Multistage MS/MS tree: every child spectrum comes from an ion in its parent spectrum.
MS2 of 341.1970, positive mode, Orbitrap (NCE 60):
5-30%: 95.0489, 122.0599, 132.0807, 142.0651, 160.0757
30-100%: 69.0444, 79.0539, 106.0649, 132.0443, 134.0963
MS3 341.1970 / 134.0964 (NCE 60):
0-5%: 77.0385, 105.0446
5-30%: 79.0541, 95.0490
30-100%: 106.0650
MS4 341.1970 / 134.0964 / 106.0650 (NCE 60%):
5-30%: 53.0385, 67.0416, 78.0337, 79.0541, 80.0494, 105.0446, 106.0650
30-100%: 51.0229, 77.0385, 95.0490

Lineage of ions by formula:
C19H25N4O2+, minus C10H13N3O2 gives C9H12N+, minus C2H4 gives C7H8N+
adduct	[M+H]+
formula	C19H24N4O2
smiles	O=C(NC1CC(Cn2cccn2)CC1O)N1CCCc2ccccc21
